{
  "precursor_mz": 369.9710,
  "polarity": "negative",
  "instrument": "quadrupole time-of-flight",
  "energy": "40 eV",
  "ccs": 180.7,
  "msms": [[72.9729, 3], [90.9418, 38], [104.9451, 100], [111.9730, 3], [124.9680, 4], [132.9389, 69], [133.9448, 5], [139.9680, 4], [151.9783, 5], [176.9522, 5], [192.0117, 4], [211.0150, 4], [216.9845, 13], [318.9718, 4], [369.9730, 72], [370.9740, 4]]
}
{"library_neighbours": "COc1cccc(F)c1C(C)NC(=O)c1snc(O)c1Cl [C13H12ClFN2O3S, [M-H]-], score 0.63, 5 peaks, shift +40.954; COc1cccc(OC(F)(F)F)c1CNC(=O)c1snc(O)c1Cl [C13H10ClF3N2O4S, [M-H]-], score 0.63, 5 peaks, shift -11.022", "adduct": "[M-H]-", "formula": "C11H9ClF3N3O2S2", "precursor_ion": "C11H8ClF3N3O2S2-", "rdbe": "7", "smiles": "CC(C)(NC(=O)c1snc(O)c1Cl)c1nc(C(F)(F)F)cs1"}
